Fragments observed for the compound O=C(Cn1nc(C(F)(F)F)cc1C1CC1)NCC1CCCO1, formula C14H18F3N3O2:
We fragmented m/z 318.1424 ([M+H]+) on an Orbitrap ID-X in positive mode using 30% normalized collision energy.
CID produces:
43.0177; 12 <C2H3O+>
55.0540; 8 <C4H7+>
57.0696; 14 <C4H9+>
67.0538; 45 <C5H7+>
84.0804; 13 <C5H10N+>
85.0644; 100 <C5H9O+>
102.0909; 3 <C5H12NO+>
189.0631; 43 <C8H8F3N2+>
217.0578; 2 <C9H8F3N2O+>
234.0847; 49 <C9H11F3N3O+>
246.0847; 11 <C10H11F3N3O+>
298.1365; 2 <C14H18F2N3O2+>
300.1309; 4 <C14H17F3N3O+>
318.1419; 15 <C14H19F3N3O2+>
